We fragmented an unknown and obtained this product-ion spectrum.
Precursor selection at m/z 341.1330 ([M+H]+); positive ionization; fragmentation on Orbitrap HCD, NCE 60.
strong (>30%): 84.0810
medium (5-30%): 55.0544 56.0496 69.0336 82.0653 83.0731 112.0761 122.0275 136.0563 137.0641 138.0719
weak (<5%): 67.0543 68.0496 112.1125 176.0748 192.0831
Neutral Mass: 340.1257
Fragments: 138.0719 C8H9FN+, 122.0275 C3H8NO2S+, 112.0761 C6H10NO+, 84.0810 C5H10N+, 82.0653 C5H8N+
Diagnostic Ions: 84.0810 = tetrahydropyridinium (piperidine type)
Formula: C16H21FN2O3S
Rdbe: 7
Groups: amide; sulfonamide; benzene ring; piperidine; aryl fluoride
Smiles: CCS(=O)(=O)N1CCC(C(=O)N2CCc3cc(F)ccc32)CC1
